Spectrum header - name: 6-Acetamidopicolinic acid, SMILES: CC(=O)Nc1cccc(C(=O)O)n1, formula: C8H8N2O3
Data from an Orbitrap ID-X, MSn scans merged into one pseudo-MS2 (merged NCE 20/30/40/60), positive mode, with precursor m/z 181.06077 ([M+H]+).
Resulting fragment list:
Ion m/z: 41.03856, 43.01772, 56.04938, 66.03372, 93.04457, 111.05520, 112.03923, 135.05533, 139.05019, 153.06585, 163.05035, 181.06092
Abundance: 6, 16, 9, 17, 100, 18, 4, 32, 34, 4, 7, 65
